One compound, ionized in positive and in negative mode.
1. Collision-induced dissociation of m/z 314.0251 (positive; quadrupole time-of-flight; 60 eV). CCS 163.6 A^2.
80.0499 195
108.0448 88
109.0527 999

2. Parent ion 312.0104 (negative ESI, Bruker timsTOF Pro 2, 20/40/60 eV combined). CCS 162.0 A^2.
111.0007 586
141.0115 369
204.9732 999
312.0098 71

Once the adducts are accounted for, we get 313.0178 from 314.0251 as [M+H]+; 313.0177 from 312.0104 as [M-H]-.
1. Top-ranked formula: C13H12ClNO4S
2. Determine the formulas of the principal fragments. from the [M+H]+ precursor, 109.0527 C6H7NO+; 108.0448 C6H6NO+; 80.0499 C5H6N+
3. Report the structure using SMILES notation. COc1ccc(Cl)cc1S(=O)(=O)Nc1ccccc1O
4. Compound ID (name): 5-chloro-N-(2-hydroxyphenyl)-2-methoxybenzene-1-sulfonamide
